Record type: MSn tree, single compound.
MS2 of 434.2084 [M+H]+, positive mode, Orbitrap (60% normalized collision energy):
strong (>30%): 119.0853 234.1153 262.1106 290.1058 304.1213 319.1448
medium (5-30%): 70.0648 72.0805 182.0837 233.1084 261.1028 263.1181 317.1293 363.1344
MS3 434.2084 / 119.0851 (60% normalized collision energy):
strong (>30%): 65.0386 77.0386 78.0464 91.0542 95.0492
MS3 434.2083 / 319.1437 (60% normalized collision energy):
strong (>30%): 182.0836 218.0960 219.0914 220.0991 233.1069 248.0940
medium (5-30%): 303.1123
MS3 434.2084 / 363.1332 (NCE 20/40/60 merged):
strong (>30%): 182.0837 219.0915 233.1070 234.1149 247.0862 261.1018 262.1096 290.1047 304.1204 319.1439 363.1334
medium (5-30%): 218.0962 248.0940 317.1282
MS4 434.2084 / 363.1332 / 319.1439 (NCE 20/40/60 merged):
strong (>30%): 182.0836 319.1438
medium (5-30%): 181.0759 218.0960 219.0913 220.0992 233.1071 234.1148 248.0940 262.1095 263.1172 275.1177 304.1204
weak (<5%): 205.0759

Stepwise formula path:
C25H28N3O4+, minus C5H9NO2 gives C20H19N2O2+
C25H28N3O4+, minus C4H9N gives C21H19N2O4+, minus CO2 gives C20H19N2O2+
formula: C25H27N3O4
class: Alkaloids and derivatives / Camptothecins
smiles: CCC1(O)C(=O)OCc2c1cc1n(c2=O)Cc2c-1nc1ccccc1c2CCNC(C)C
name: Belotecan
